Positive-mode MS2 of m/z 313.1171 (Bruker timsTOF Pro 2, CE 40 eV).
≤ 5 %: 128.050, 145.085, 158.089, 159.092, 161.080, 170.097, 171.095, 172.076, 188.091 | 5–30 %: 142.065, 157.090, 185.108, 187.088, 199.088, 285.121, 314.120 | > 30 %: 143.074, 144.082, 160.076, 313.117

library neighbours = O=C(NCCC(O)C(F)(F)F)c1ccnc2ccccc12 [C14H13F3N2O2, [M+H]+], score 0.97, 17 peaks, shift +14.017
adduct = [M+H]+
formula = C15H15F3N2O2
neutral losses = CO (carbon monoxide) to 285.121
smiles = FC(F)(F)C(O)CCNC(=O)c1cc(C)nc2ccccc12
